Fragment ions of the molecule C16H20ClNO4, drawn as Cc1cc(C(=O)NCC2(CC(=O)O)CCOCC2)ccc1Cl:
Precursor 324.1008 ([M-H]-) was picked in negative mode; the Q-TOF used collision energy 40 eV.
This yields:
mz,intensity,formula
125.017,100,C7H6Cl-
168.022,6,C8H7ClNO-
232.092,4,C14H15ClN-
248.050,4,C13H11ClNO2-
250.100,8,C14H17ClNO-
262.101,6,C15H17ClNO-
280.111,45,C15H19ClNO2-
306.091,3,C16H17ClNO3-
324.100,3,C16H19ClNO4-
